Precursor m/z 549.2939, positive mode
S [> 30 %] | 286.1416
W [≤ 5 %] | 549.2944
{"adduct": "[2M+Na]+", "formula": "C15H21NO3", "precursor_ion": "C30H42N2NaO6+", "fragments": "286.1416 C15H21NNaO3+", "instrument": "Bruker timsTOF Pro 2", "collision_energy": "20 eV", "ccs": "237.6"}
